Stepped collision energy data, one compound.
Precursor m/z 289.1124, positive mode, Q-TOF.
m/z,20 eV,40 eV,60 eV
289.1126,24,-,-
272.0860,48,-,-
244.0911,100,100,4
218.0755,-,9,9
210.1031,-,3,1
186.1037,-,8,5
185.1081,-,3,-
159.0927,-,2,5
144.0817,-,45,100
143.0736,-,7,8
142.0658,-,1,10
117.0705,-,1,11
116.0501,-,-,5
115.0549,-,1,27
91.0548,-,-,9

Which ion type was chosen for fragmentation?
[M+H]+
What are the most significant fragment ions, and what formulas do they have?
272.0860 C14H14N3OS+, 244.0911 C13H14N3S+, 117.0705 C9H9+, 115.0549 C9H7+
Anyone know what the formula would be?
C14H16N4OS
Propose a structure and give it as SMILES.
CC(Sc1n[nH]c(-c2ccc3c(c2)CCC3)n1)C(N)=O
